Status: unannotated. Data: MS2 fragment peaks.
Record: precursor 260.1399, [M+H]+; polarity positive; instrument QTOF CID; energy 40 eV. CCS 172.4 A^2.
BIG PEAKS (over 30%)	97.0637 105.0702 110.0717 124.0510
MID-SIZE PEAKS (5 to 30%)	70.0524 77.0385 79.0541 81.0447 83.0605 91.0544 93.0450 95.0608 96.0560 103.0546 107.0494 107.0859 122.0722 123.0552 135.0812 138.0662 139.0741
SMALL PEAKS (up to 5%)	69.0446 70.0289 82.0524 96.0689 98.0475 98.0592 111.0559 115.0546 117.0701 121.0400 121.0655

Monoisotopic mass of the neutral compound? 259.1321
Propose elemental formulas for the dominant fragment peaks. 135.0812 C9H11O+, 124.0510 C5H6N3O+, 110.0717 C5H8N3+, 105.0702 C8H9+, 96.0560 C4H6N3+
The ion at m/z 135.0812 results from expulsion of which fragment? C5H7N3O
Determine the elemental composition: C14H17N3O2
Detected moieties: amide; benzene ring; pyrazole
Write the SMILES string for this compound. Cc1ccc(OCC(=O)Nc2c[nH]nc2C)cc1C
